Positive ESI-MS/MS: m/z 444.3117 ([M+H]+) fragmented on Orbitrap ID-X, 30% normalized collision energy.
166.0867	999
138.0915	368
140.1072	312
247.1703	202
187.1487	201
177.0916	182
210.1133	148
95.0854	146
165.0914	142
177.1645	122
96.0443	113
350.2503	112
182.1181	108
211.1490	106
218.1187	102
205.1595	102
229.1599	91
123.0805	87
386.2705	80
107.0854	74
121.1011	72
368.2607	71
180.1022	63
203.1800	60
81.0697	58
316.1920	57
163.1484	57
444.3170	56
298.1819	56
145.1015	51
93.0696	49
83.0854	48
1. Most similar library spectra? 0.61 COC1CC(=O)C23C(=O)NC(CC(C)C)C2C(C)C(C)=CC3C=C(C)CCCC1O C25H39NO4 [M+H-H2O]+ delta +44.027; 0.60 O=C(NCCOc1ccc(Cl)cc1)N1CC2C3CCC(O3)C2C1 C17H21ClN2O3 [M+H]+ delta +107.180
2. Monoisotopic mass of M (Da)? 443.3036
3. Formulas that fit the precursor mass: C27H41NO4 (+2.0 ppm), C25H46FNS2 (-2.6 ppm), C21H43F2NO6 (-3.2 ppm), C17H40ClF2N9 (-4.3 ppm); 18 CHNOPSFCl formulas within 5 ppm
4. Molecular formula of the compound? C27H41NO4
5. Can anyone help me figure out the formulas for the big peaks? 386.2705 C24H36NO3+, 368.2607 C24H34NO2+, 350.2503 C24H32NO+, 247.1703 C16H23O2+, 205.1595 C14H21O+, 107.0854 C8H11+, 96.0443 C5H6NO+, 81.0697 C6H9+
6. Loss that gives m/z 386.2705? C3H6O
7. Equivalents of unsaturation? 8
8. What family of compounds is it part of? Isoindoles and derivatives
9. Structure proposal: CC1=CC2C=C(C)C(C)C3C(CC(C)C)NC(=O)C23C(=O)CCC2OC(C)(C)OC2CC1
